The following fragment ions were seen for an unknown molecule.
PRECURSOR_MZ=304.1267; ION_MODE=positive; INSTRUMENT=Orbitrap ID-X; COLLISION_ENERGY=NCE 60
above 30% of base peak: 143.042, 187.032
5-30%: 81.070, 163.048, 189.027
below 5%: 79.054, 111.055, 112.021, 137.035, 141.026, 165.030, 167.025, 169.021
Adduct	[M+H]+
Formula	C13H16F3N3O2
Smiles	O=C(Nc1ccc(C(F)(F)F)nc1)NC1(CO)CCCC1
Name	3-[1-(hydroxymethyl)cyclopentyl]-1-[6-(trifluoromethyl)pyridin-3-yl]urea
